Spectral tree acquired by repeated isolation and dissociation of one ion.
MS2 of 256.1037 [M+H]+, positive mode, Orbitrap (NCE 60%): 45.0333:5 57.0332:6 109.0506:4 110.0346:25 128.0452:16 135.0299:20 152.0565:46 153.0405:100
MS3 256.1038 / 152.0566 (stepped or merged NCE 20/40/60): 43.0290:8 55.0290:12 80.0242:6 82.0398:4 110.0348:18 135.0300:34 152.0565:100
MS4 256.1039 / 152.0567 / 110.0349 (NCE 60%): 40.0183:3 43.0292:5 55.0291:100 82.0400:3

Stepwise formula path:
C9H14N5O4+, minus C4H8O3 gives C5H6N5O+, minus CH2N2 gives C4H4N3O+
Q: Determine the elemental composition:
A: C9H13N5O4
Q: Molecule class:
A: Organoheterocyclic compounds > Imidazopyrimidines > Purines and purine derivatives
Q: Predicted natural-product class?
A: Alkaloids > Pseudoalkaloids > pteridine alkaloids
Q: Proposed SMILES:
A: Nc1nc(=O)c2ncn(COC(CO)CO)c2[nH]1
Q: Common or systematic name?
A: Ganciclovir
Q: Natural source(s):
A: Homo sapiens, Acremonium persicinum
